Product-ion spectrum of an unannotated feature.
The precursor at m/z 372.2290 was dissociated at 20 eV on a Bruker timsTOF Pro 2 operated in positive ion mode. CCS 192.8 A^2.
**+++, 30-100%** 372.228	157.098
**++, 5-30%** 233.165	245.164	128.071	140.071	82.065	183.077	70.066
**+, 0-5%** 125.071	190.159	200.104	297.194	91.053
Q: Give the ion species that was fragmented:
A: [M+H]+
Q: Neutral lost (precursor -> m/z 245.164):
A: C6H9NO2
Q: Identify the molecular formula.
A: C21H29N3O3
Q: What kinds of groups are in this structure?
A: lactam, urea, benzene ring, piperidine
Q: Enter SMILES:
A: O=C1COC2(CCN(C(=O)NCC3(Cc4ccccc4)CCCC3)CC2)N1
Q: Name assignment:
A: N-[(1-benzylcyclopentyl)methyl]-3-oxo-1-oxa-4,8-diazaspiro[4.5]decane-8-carboxamide
